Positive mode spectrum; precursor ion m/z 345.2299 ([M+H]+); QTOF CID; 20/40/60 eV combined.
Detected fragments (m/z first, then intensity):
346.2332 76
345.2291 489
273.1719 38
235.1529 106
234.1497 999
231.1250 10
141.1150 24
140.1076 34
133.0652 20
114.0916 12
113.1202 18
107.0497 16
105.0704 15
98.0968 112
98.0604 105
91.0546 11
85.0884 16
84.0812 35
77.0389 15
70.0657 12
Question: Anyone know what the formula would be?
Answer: C19H28N4O2
Question: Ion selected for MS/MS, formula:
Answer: C19H29N4O2+
Question: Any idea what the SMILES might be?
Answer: CC(C)n1ncnc1CN1CC(COc2ccccc2)OC(C)(C)C1
